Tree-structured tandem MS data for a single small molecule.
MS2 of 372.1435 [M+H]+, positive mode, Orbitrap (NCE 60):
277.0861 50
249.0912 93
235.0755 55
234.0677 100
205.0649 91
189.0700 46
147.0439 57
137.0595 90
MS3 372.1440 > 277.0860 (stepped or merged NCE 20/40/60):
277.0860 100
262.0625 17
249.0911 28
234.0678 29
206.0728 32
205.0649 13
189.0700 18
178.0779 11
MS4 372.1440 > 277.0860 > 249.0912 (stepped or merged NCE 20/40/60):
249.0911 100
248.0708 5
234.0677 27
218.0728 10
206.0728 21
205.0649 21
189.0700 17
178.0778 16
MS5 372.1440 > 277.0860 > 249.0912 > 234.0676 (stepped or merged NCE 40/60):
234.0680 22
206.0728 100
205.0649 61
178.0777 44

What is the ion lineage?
C20H22NO6+ -(C2H9NO3)-> C18H13O3+ -(CO)-> C17H13O2+ -(CH3)-> C16H10O2+
Assigned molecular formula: C20H21NO6. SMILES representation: COc1cc2c(cc1O)C1(Cc3ccc4c(c3C1O)OCO4)[N+](C)([O-])CC2. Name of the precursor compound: Fumaritine N-oxide.
